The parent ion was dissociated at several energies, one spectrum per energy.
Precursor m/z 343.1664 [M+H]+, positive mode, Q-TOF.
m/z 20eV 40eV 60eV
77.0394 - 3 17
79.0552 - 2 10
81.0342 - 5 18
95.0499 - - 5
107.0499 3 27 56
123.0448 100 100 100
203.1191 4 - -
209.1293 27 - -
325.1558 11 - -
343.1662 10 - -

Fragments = 325.1558 C19H21N2O3+, 209.1293 C11H17N2O2+, 123.0448 C7H7O2+, 107.0499 C7H7O+, 81.0342 C5H5O+, 77.0394 C6H5+
Formula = C19H22N2O4
Smiles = C(=O)(c1cc(C)oc1C)N1CCN(C(=O)Cc2ccccc2O)CC1
